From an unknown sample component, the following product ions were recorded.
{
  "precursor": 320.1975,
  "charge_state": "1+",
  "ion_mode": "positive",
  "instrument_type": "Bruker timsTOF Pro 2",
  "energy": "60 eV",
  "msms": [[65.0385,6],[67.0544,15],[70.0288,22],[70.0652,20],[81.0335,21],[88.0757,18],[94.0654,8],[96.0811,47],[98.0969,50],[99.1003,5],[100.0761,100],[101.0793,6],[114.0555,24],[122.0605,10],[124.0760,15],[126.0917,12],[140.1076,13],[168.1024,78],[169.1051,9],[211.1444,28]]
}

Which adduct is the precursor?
[M+H]+
Assign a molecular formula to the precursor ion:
C17H26N3O3+
Neutral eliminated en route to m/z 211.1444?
C6H7NO
Elemental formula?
C17H25N3O3
What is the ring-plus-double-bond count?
7
Annotation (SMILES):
O=C(C1CCCN(Cc2ncc(C3CC3)o2)C1)N1CCOCC1
